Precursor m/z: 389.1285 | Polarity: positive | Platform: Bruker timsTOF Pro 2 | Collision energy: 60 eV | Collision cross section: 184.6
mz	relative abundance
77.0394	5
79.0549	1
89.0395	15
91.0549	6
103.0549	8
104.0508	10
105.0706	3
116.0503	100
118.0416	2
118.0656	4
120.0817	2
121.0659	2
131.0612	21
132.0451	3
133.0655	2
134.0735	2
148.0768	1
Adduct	[M+H]+
Formula	C18H20N4O4S
Smiles	COc1ccc(CCNC(=O)NCc2ccc(C#N)cc2)cc1S(N)(=O)=O
